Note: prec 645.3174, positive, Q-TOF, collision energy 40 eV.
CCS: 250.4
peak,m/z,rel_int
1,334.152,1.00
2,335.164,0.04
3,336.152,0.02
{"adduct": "[2M+Na]+", "formula": "C18H21N3O2", "precursor_ion": "C36H42N6NaO4+"}
